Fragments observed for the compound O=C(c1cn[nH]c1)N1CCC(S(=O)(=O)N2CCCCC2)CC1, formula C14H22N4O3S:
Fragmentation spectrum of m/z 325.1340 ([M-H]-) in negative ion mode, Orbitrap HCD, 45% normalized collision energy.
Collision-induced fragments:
148.0439 999 C5H10NO2S-
176.0831 798 C9H10N3O-
64.9702 476 HO2S-
325.1339 361 C14H21N4O3S-
178.0986 297 C9H12N3O-
63.9624 276 O2S-
122.0361 128 C5H4N3O-
94.0174 122 C4H2N2O-
177.0909 113
261.1721 73
192.0780 30
183.0124 24
136.0518 20 C6H6N3O-
